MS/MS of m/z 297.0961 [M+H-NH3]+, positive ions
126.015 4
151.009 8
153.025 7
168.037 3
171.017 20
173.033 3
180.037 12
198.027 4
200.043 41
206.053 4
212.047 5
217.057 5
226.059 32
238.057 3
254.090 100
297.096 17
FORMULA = C13H14F3N5O
NEUTRAL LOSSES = CHNO (isocyanic acid) to 254.090
SMILES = N#Cc1ccc(C(F)(F)F)nc1NC1CCCN(C(N)=O)C1
INSTRUMENT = Bruker timsTOF Pro 2
COLLISION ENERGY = stepped 20/40/60 eV
CCS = 158.5
